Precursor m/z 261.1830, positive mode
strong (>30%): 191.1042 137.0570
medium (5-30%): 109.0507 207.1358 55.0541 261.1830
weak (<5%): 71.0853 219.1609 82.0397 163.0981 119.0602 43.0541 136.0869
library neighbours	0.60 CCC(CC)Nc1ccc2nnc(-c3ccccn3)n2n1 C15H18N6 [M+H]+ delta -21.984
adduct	[M+H]+
candidate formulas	C10H21FN6O (-1.4 ppm), C15H23F3 (+2.1 ppm), C13H20N6 (+3.0 ppm), C12H25ClN4 (-4.0 ppm)
formula	C13H20N6
smiles	n1(CC2CC2)nnc2c(NC(CC)CC)ncnc21
instrument	Orbitrap ID-X
collision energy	NCE 30
